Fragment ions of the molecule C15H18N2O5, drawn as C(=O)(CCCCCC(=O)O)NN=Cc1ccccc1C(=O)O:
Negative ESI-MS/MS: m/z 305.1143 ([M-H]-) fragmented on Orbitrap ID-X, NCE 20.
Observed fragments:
41.9982:3 91.0548:3 97.0655:68 102.0345:33 114.0920:9 119.0611:5 141.0553:4 145.0403:2 146.0243:30 158.0818:100 243.1129:3 261.1234:46 305.1132:25
